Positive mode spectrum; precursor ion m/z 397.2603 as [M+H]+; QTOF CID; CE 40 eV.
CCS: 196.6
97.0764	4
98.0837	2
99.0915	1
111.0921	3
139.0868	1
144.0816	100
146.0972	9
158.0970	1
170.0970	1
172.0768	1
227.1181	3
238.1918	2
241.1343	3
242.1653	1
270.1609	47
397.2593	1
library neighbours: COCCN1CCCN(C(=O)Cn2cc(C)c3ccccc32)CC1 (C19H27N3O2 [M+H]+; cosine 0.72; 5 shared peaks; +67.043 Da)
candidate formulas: C23H32N4O2 (+1.3 ppm), C20H42ClO3P (-7.5 ppm), C18H30F2N8 (-7.9 ppm); 42 CHNOPSFCl formulas within 10 ppm
formula: C23H32N4O2
precursor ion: C23H33N4O2+
fragments: 270.1609 C16H20N3O+, 146.0972 C10H12N+, 144.0816 C10H10N+
smiles: Cc1cc2ccccc2n1CC(=O)N1CCN(CC(=O)N2CCCCCC2)CC1
name: 1-{4-[2-(azepan-1-yl)-2-oxoethyl]piperazin-1-yl}-2-(2-methyl-1H-indol-1-yl)ethan-1-one
